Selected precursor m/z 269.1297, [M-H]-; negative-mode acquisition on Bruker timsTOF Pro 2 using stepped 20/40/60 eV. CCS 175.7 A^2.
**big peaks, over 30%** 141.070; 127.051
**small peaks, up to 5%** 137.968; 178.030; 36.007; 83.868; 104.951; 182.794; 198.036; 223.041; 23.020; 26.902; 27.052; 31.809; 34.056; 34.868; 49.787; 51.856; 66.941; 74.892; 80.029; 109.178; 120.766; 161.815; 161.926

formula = C16H18N2O2
fragments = 141.070 C11H9-, 127.051 C5H7N2O2-
name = 3-[2-(naphthalen-1-yl)acetamido]butanamide
smiles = c1ccc2ccccc2c1CC(=O)NC(C)CC(N)=O
